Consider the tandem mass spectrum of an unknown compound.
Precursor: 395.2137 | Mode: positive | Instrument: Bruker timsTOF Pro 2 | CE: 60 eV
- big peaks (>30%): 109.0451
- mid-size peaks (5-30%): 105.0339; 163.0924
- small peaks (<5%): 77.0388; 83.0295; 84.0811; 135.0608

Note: [M+H]+ assumed; M = 395.2137 - 1.0073 = 394.2064 Da.
Accurate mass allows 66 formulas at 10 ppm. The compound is C24H27FN2O2 (+1.9 ppm, 12 rings plus double bonds).
Assign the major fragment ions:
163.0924 C11H12F+, loss of C13H16N2O2
109.0451 C7H6F+, loss of C17H22N2O2; fluorobenzyl
105.0339 C7H5O+, loss of C17H23FN2O; benzoyl
In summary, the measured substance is O=C(NC1CCN(C(=O)C2(c3cccc(F)c3)CCCC2)CC1)c1ccccc1, of composition C24H27FN2O2.
